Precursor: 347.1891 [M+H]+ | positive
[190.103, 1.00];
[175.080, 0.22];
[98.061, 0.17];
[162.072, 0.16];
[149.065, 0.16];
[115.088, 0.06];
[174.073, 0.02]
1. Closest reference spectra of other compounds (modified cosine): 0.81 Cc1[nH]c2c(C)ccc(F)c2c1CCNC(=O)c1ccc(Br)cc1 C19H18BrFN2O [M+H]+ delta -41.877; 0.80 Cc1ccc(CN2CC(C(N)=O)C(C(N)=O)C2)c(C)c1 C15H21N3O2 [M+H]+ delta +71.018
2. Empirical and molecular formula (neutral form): C18H23FN4O2
3. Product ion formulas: 190.103 C12H13FN+, 175.080 C11H10FN+, 162.072 C10H9FN+, 149.065 C9H8FN+, 98.061 C5H8NO+
4. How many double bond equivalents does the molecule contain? 9
5. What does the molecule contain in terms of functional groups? lactam; urea; benzene ring; indole; aryl fluoride
6. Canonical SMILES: CC(Cc1cn(C)c2ccc(F)cc12)NC(=O)NC1CC(=O)N(C)C1
7. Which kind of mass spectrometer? Bruker timsTOF Pro 2
8. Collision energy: 40 eV
